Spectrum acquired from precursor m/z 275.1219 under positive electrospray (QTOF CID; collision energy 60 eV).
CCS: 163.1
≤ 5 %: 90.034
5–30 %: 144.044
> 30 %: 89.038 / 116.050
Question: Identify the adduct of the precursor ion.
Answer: [M+H]+
Question: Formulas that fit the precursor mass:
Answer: C12H19FN2O2S (-1.8 ppm), C15H18N2OS (+2.3 ppm), C11H18N2O6 (-6.8 ppm), C7H14F4N6O (-6.9 ppm); 27 CHNOPSFCl formulas within 10 ppm
Question: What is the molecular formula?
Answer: C15H18N2OS
Question: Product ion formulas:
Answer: 144.044 C9H6NO+, 116.050 C8H6N+
Question: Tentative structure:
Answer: CC1(C)CN(C(=O)c2ccc3[nH]ccc3c2)CCS1
